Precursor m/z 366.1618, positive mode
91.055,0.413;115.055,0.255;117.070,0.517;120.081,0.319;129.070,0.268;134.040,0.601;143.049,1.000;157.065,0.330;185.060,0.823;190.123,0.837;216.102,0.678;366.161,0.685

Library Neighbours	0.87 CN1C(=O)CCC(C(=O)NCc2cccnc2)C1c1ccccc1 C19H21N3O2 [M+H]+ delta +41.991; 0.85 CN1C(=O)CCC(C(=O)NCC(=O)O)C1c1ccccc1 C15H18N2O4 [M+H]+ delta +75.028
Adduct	[M+H]+
Candidate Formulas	C21H20FN3O2 (+1.6 ppm), C13H24FN5O4S (+3.3 ppm), C15H28ClF4NS (-6.0 ppm), C10H20FN9O5 (-7.2 ppm), C11H24ClN9OS (+8.8 ppm); 73 CHNOPSFCl formulas within 10 ppm
Formula	C21H20FN3O2
Diagnostic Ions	91.055 = benzyl/tropylium
Smiles	c1c(C#N)ccc(F)c1CNC(=O)C1CCC(=O)N(C)C1c1ccccc1
Instrument	Bruker timsTOF Pro 2
Collision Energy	20/40/60 eV combined
Ccs	180.5
